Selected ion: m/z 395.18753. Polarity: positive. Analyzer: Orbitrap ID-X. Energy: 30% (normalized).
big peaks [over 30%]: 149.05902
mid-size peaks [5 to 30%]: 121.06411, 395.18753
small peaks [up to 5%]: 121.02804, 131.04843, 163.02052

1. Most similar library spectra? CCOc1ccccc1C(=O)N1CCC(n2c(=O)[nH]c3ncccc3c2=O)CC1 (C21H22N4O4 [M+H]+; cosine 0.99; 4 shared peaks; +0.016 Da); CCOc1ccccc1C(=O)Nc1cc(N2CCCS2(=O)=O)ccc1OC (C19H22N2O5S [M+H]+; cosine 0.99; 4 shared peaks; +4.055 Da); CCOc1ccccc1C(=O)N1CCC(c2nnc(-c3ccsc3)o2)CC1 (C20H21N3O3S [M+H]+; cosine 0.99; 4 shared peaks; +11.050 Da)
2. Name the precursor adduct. [M+H]+
3. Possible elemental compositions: C18H28F2O7 (-0.1 ppm), C22H23FN4O2 (-0.6 ppm), C11H26ClF3N8O2 (-4.3 ppm); 47 CHNOPSFCl formulas within 5 ppm
4. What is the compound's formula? C22H23FN4O2
5. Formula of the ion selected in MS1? C22H24FN4O2+
6. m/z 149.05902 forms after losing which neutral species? C13H15FN4
7. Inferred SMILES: CCOc1ccccc1C(=O)N1CCN(c2nccn2-c2ccccc2F)CC1
